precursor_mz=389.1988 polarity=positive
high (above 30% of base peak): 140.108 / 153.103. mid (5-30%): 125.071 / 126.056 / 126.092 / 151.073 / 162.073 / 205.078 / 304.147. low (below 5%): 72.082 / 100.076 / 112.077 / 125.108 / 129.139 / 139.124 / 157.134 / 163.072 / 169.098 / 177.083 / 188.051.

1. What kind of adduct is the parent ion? [M+H]+
2. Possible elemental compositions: C21H29N2O3P (-0.1 ppm), C20H25FN4O3 (+1.2 ppm), C14H27F3N4O5 (-4.7 ppm), C15H28N6O4S (+5.8 ppm); 87 CHNOPSFCl formulas within 10 ppm
3. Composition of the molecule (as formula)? C20H25FN4O3
4. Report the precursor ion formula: C20H26FN4O3+
5. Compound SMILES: c1c(-c2noc(CCC(=O)N3CCN(CC)C(=O)C3(C)C)n2)ccc(F)c1C
6. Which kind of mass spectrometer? Bruker timsTOF Pro 2
7. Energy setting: 40 eV
8. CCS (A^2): 198.5
